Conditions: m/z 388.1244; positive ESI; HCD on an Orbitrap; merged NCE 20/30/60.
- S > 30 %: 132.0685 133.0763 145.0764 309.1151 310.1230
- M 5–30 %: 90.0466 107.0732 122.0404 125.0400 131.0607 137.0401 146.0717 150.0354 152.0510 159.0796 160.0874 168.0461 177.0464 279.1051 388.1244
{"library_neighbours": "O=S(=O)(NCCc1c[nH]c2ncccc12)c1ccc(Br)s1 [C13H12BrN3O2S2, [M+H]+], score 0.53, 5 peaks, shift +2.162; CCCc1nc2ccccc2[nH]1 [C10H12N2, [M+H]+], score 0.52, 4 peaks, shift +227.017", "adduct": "[M+H]+", "formula": "C18H18FN5O2S", "smiles": "COc1cc(F)ccc1-c1ncnc(Nc2cccc(CS(C)(=N)=O)c2)n1", "name": "Atuveciclib"}
